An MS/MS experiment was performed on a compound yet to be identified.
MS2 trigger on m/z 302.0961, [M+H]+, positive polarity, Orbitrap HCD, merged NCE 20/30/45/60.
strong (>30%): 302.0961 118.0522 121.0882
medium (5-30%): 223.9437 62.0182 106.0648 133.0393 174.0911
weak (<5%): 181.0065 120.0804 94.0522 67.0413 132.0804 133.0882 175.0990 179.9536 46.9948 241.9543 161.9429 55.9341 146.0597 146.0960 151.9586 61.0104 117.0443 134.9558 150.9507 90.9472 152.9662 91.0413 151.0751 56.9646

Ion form [M+H]+; neutral M computed as 302.0961 - 1.0073 = 301.0888.
My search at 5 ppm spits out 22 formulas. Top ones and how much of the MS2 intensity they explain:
C15H15N3O2S +1.1 ppm, 83%
C12H16FN3O3S -2.7 ppm, 83%
C10H16ClN7S +3.9 ppm, 77%
C12H13F2N3O4 +4.7 ppm, 72%
Fragment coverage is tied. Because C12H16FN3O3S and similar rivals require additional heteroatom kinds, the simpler C15H15N3O2S is chosen (+1.1 ppm; RDBE 10).
The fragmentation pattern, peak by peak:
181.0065 C7H5N2O2S+, loss of C8H11N
121.0882 C8H11N+, loss of C7H5N2O2S
120.0804 C8H10N+, loss of C7H6N2O2S
118.0522 C7H6N2+, loss of C8H10NO2S
106.0648 C7H8N+, loss of C8H8N2O2S
Substructure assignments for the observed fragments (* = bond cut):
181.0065 *S(=O)(=O)c1c[nH]c2ncccc12
121.0882 *Nc1cc(C)ccc1C
120.0804 *Nc1cc(C)ccc1C
118.0522 *c1c[nH]c2ncccc12
Structure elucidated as Cc1ccc(C)c(NS(=O)(=O)c2c[nH]c3ncccc23)c1; its formula is C15H15N3O2S.
